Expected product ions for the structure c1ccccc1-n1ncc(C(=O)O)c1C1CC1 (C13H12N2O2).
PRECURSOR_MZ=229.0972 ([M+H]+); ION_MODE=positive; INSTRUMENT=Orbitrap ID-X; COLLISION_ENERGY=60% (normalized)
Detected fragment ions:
mz: [95.049, 77.038, 143.073, 91.054, 117.057, 169.076, 130.065, 105.044]
relInt: [999, 590, 507, 406, 377, 345, 321, 247]
